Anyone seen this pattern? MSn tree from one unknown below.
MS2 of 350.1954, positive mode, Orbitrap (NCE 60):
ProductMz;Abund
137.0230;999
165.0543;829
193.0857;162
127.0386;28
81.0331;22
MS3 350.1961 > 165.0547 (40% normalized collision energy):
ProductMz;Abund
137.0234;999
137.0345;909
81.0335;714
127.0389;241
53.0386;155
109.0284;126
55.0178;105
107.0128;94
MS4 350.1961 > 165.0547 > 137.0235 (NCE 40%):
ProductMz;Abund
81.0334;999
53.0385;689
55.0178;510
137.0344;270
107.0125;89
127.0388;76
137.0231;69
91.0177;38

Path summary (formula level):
C19H28NO5+ -(C10H19NO2)-> C9H9O3+ -(C2H4)-> C7H5O3+
1. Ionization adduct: [M+H]+
2. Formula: C19H27NO5
3. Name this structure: ethyl 1-(3,4-diethoxybenzoyl)-3-piperidinecarboxylate
4. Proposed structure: CCOC(=O)C1CCCN(C(=O)c2ccc(OCC)c(OCC)c2)C1
